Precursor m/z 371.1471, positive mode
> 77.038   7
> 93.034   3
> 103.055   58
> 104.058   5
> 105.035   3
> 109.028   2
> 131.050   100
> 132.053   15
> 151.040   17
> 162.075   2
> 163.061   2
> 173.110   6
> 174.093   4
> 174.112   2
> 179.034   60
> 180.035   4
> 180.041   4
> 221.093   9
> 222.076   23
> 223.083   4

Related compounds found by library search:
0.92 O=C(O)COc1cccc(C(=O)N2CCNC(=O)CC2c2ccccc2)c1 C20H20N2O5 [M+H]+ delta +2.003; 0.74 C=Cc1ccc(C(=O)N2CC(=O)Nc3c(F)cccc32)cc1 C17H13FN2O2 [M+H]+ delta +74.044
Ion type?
[M+Na]+
Neutral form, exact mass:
348.1586
Formula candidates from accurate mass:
C20H20N4O2 (-2.1 ppm), C13H26F2O8 (-4.9 ppm), C18H19F3N4 (+4.9 ppm), C16H28O6S (-8.0 ppm), C12H24F4N4OS (-8.1 ppm); 61 CHNOPSFCl formulas within 10 ppm
Formula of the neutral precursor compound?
C20H20N4O2
Detected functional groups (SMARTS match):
amide, benzene ring, pyrazole
Annotated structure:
c1ccccc1-c1n[nH]cc1C(=O)NCCc1cccc(C(=O)NC)c1
Which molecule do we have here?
N-{2-[3-(methylcarbamoyl)phenyl]ethyl}-3-phenyl-1H-pyrazole-4-carboxamide
Instrument:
Bruker timsTOF Pro 2
CE:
40 eV
CCS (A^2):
182.2
